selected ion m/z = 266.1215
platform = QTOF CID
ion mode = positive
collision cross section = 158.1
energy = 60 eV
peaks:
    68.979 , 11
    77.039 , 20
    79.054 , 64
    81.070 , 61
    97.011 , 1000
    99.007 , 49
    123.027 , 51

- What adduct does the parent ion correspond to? [M+H]+
- Exact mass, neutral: 265.1136
- Parent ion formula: C14H20NO2S+
- Product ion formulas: 123.027 C7H7S+, 97.011 C5H5S+, 81.070 C6H9+, 79.054 C6H7+
- Determine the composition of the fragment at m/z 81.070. C6H9+
- Product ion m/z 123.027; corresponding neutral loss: C7H13NO2
- Give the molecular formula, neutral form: C14H19NO2S
- Unsaturation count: 6
- Substructures: amide; alcohol; thiophene
- What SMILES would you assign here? O=C(N1CC(O)C1)C1(c2cccs2)CCCCC1
